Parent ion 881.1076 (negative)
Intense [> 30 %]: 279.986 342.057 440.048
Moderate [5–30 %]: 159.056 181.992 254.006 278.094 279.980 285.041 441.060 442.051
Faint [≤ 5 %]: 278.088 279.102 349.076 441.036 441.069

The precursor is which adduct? [2M-H]-
Neutral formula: C19H15N5O4S2
Which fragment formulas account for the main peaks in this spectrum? 181.992 C7H4NO3S-
Please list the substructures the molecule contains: amide; sulfonamide; benzene ring; thiazole
Common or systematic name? 2-(4-oxo-3,4-dihydrophthalazin-1-yl)-N-{4-[(1,3-thiazol-2-yl)sulfamoyl]phenyl}acetamide
Proposed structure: O=C(Cc1n[nH]c(=O)c2ccccc12)Nc1ccc(S(=O)(=O)Nc2nccs2)cc1
Instrument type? Bruker timsTOF Pro 2
Energy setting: 60 eV
Collision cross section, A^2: 282.7
